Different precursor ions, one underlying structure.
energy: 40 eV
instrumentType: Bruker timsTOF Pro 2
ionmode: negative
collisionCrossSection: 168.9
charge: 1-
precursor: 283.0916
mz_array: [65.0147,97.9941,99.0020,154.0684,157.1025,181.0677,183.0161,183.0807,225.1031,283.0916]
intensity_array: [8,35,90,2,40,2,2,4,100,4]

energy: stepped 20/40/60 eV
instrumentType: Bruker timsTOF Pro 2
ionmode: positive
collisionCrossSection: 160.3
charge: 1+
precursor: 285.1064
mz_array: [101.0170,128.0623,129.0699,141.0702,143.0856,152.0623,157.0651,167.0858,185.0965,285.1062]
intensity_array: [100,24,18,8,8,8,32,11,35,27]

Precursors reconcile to 284.0989 from 283.0916 as [M-H]-; 284.0991 from 285.1064 as [M+H]+.
FORMULA	C16H16N2OS
FRAGMENTS	from the [M+H]+ precursor, 185.0965 C13H13O+, 157.0651 C11H9O+, 129.0699 C10H9+, 128.0623 C10H8+, 101.0170 C3H5N2S+
SMILES	O=C(Nc1nccs1)C1CC12CCCc1ccccc12
